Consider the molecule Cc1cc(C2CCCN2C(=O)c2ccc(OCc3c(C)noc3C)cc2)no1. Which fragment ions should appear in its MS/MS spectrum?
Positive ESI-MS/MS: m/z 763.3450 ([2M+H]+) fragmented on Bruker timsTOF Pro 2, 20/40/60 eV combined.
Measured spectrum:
110.0603:6% [C6H8NO+]
121.0289:79% [C7H5O2+]
230.0815:17% [C13H12NO3+]
382.1767:100% [C21H24N3O4+]
Collision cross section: 263.2
